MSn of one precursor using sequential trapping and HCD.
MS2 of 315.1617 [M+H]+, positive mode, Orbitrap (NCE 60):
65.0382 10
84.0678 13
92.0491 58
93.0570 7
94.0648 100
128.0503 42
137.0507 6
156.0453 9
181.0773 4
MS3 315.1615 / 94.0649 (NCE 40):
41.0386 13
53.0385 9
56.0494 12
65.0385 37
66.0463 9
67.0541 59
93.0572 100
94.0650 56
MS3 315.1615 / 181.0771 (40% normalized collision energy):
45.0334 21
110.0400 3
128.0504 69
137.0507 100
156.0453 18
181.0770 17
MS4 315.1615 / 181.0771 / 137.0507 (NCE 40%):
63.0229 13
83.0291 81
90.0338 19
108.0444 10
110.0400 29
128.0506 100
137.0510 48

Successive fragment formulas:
C17H20FN4O+, minus C11H12FN3O gives C6H8N+
C17H20FN4O+, minus C8H10N2 gives C9H10FN2O+, minus C2H4O gives C7H6FN2+
Give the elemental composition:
C17H19FN4O
Resolved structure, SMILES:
Cc1nc(C(=O)N2CCN(Cc3cccnc3)CC2)ccc1F
